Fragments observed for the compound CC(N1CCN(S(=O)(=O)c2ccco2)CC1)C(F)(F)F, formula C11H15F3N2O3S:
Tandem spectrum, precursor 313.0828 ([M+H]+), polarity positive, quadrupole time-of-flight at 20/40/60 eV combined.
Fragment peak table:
[
140.069  100 (C5H9F3N+)
313.084  52 (C11H16F3N2O3S+)
181.095  49 (C7H12F3N2+)
113.108  17 (C6H13N2+)
245.057  16 (C7H12F3N2O2S+)
179.080  13 (C7H10F3N2+)
138.053  10 (C5H7F3N+)
162.097  9
120.062  5 (C5H8F2N+)
98.084  3
90.072  3
249.122  3
]
